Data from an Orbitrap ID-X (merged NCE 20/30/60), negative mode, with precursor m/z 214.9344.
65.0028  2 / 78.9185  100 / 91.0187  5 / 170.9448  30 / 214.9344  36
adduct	[M-H]-
formula	C7H5BrO3
fragments	170.9448 C6H4BrO-; 91.0187 C6H3O-; 78.9185 Br-
smiles	O=C(O)c1ccc(Br)c(O)c1
name	4-Bromo-3-hydroxybenzoic acid
